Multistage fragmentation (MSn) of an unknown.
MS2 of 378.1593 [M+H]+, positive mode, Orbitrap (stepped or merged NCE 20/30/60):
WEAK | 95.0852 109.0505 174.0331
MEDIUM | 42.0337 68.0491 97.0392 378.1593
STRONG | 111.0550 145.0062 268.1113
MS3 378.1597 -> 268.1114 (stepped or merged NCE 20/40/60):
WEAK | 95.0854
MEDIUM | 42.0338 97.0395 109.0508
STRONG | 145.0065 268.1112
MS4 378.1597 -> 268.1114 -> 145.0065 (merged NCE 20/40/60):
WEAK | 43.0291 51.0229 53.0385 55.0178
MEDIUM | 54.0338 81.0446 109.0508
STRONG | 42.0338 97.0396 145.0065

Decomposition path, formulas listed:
C17H24N5O3S+ -(C5H6N2O)-> C12H18N3O2S+ -(C8H13N)-> C4H5N2O2S+
MolecularFormula: C17H23N5O3S. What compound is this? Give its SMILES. Cc1ccnc(OCC23CCCC2CN(S(=O)(=O)c2cnn(C)c2)C3)n1.
